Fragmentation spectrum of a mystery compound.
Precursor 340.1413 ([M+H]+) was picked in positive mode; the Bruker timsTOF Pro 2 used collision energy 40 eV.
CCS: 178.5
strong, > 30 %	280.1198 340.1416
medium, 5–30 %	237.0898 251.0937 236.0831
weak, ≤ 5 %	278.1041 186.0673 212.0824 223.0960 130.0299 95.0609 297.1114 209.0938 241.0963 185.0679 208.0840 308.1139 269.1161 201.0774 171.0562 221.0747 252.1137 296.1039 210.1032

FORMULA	C17H17N5O3
SMILES	c1(-c2nnc3n2CCC(C(=O)OC)C3)nn(C)c(=O)c2ccccc12
